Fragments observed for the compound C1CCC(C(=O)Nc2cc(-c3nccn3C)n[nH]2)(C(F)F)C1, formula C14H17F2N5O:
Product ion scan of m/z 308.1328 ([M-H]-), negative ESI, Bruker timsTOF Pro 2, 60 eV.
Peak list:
<peaks>
92.025 (I=133) = C4H2N3-
132.044 (I=163)
133.015 (I=219)
147.068 (I=638) = C7H7N4-
157.040 (I=326) = C9H5N2O-
162.079 (I=105) = C7H8N5-
172.063 (I=1000) = C8H6N5-
173.034 (I=431) = C7H3N5O-
188.058 (I=382) = C8H6N5O-
212.094 (I=132) = C11H10N5-
238.109 (I=95) = C13H12N5-
240.126 (I=213)
</peaks>
